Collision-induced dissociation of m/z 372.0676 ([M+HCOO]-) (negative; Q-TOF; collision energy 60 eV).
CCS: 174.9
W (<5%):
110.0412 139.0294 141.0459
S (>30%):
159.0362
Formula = C13H14FN3O4S
Name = (3R,4S)-1-{[1-(2-fluorophenyl)-1H-pyrazol-4-yl]sulfonyl}pyrrolidine-3,4-diol
Smiles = n1cc(S(=O)(=O)N2CC(O)C(O)C2)cn1-c1ccccc1F
